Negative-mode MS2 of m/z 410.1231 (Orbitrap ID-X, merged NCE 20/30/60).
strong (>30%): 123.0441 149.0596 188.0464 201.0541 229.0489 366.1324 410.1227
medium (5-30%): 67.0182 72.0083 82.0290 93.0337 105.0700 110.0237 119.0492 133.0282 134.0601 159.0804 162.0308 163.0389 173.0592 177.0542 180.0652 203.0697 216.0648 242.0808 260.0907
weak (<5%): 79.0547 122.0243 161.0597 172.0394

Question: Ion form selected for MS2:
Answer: [M-H]-
Question: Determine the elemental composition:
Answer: C22H21NO7
Question: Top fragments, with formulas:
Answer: 366.1324 C21H20NO5-; 229.0489 C13H9O4-; 201.0541 C12H9O3-; 188.0464 C11H8O3-; 149.0596 C9H9O2-
Question: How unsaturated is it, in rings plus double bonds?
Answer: 13
Question: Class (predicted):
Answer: Organic acids and derivatives > Carboxylic acids and derivatives > Amino acids, peptides, and analogues
Question: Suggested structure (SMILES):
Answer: Cc1cc(O)c2c(C)c(CC(=O)NC(Cc3ccc(O)cc3)C(=O)O)c(=O)oc2c1
Question: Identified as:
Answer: EiM07-29502
